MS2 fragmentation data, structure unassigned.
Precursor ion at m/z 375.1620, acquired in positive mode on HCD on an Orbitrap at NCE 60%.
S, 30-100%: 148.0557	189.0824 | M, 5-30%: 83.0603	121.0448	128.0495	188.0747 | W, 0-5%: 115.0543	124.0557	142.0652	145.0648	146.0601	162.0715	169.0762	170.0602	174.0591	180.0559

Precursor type [M+H]+; M(neutral) = 375.1620 - 1.0073 = 374.1547 Da.
A 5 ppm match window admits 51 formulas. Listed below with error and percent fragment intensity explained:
C22H19FN4O +1.2 ppm, 100%
C19H20F2N4O2 -1.9 ppm, 100%
C12H17F3N10O +2.2 ppm, 99%
C20H24FN2O2P -3.3 ppm, 99%
C21H24ClFN2O -3.7 ppm, 99%
Explained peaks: C22H19FN4O ties C19H20F2N4O2. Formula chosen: C22H19FN4O (+1.2 ppm, RDBE 15).
Fragment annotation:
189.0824 C11H10FN2+, loss of C11H10N2O
188.0747 C11H9FN2+, loss of C11H11N2O
170.0602 C11H8NO+, loss of C11H12FN3
162.0715 C10H9FN+, loss of C12H11N3O
148.0557 C9H7FN+, loss of C13H13N3O
142.0652 C10H8N+, loss of C12H12FN3O
128.0495 C9H6N+, loss of C13H14FN3O
115.0543 C9H7+, loss of C13H13FN4O
83.0603 C4H7N2+, loss of C18H13FN2O
Give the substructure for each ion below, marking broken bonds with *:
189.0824 *C(c1ccccc1F)c1nccn1C
188.0747 *C(c1ccccc1F)c1nccn1C
170.0602 *C(=O)C1CC1c1ccc(C#N)cc1
142.0652 *C1CC1c1ccc(C#N)cc1
Match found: C22H19FN4O / Cn1ccnc1C(NC(=O)C1CC1c1ccc(C#N)cc1)c1ccccc1F
